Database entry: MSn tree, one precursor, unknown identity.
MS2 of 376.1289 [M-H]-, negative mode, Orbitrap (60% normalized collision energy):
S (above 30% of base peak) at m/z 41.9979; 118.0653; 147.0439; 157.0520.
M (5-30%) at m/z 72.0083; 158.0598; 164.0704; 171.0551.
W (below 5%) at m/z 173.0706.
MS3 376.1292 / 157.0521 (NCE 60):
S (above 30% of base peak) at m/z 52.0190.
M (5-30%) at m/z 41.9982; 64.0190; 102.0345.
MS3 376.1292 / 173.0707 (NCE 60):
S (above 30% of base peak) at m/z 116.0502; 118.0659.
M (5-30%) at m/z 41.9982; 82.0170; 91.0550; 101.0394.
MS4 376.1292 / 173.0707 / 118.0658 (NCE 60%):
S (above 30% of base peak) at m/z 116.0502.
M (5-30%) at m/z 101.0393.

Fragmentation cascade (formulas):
C21H18N3O4-, minus C11H11N2O3 gives C10H7NO-
C21H18N3O4-, minus C11H9NO3 gives C10H9N2O-, minus C2HNO gives C8H8N-
Q: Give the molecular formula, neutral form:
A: C21H19N3O4
Q: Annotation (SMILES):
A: O=C(Cn1nc(-c2ccccc2)ccc1=O)NC(Cc1ccccc1)C(=O)O
